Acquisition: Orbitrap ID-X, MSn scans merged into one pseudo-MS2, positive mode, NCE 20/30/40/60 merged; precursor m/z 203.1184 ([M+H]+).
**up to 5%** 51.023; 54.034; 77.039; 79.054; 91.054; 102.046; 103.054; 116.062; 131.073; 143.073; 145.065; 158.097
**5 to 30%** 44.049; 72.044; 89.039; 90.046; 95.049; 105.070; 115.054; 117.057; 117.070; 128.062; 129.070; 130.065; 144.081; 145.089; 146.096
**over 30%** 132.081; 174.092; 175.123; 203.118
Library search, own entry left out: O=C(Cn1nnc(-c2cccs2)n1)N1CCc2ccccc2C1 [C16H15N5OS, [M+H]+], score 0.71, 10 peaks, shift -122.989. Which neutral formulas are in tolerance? C12H14N2O (+2.5 ppm), C9H15FN2O2 (-3.1 ppm). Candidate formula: C12H14N2O. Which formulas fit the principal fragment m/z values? 175.123 C11H15N2+, 174.092 C11H12NO+, 144.081 C10H10N+, 132.081 C9H10N+, 130.065 C9H8N+, 129.070 C10H9+, 117.057 C8H7N+, 105.070 C8H9+. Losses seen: CO (carbon monoxide) to 175.123. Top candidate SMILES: O=C1CNCC2c3ccccc3CCN12. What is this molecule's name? L-Praziquanamine.
